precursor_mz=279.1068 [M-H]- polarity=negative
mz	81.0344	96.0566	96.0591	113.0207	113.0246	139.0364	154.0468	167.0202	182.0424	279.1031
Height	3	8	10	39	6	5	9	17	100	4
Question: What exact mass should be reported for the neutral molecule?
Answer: 280.1136
Question: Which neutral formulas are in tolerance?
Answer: C13H14F2N4O (+1.8 ppm), C7H17ClN8O2 (-7.9 ppm), C12H24O3S2 (-9.3 ppm); 21 CHNOPSFCl formulas within 10 ppm
Question: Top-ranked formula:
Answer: C13H14F2N4O
Question: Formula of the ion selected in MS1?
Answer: C13H13F2N4O-
Question: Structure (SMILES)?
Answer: CC(NC(=O)Nc1cnn(C)c1)c1ccc(F)c(F)c1
Question: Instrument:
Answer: Bruker timsTOF Pro 2
Question: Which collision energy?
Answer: 20 eV
Question: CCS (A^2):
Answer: 167.2
